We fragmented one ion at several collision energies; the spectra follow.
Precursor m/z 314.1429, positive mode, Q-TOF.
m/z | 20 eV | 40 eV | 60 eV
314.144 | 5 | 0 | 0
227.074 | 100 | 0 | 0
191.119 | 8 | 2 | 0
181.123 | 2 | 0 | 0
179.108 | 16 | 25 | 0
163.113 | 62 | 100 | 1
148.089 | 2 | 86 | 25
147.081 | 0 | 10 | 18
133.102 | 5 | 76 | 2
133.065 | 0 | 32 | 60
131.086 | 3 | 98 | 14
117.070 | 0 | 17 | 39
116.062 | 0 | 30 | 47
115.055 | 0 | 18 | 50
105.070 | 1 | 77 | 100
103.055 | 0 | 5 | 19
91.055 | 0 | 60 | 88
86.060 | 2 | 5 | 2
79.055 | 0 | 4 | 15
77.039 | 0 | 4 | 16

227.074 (C11H15O3S+) rules the low-energy spectrum, and 105.070 (C8H9+) rules the high-energy one.
ADDUCT: [M+H]+
FRAGMENTS: 227.074 C11H15O3S+, 163.113 C11H15O+, 148.089 C10H12O+, 147.081 C10H11O+, 133.102 C10H13+, 131.086 C10H11+, 117.070 C9H9+, 105.070 C8H9+
FORMULA: C15H23NO4S
SMILES: C(C)(C)c1cc(S(=O)(=O)N2CCOCC2)c(C)cc1OC
